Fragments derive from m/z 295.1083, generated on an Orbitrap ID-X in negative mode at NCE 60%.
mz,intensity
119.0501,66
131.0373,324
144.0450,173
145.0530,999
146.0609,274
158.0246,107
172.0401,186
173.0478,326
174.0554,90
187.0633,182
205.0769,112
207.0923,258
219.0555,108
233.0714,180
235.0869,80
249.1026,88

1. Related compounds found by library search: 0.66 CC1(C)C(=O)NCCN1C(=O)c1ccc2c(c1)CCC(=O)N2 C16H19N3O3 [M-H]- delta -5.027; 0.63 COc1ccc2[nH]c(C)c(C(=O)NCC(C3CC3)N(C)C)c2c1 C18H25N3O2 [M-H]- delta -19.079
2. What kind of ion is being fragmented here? [M-H]-
3. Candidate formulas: C13H20F3O2P (+0.9 ppm), C17H16N2O3 (-1.7 ppm), C12H16F4N2O2 (+2.7 ppm), C9H18ClFN6O2 (-2.7 ppm), C10H16N8OS (-4.1 ppm); 17 CHNOPSFCl formulas within 5 ppm
4. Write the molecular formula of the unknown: C17H16N2O3
5. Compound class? Phenols / 1-hydroxy-4-unsubstituted benzenoids
6. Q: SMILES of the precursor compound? Cc1noc(C)c1-c1cc(O)cc(C(O)c2cccnc2)c1
7. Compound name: OXFBD04
